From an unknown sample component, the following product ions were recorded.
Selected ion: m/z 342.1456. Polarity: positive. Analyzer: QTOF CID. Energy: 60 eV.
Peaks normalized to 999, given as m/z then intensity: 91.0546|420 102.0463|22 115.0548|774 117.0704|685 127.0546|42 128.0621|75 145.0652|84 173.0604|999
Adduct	[M+H]+
Neutral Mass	341.1376
Precursor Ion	C18H20N3O4+
Fragments	173.0604 C11H9O2+; 145.0652 C10H9O+; 128.0621 C10H8+; 127.0546 C10H7+; 117.0704 C9H9+; 115.0548 C9H7+
Formula	C18H19N3O4
Rdbe	11
Groups	amide; benzene ring; morpholine; furan
Smiles	C1OCCN(C(=O)c2oc3c(C)cccc3c2C)C1c1nnc(C)o1
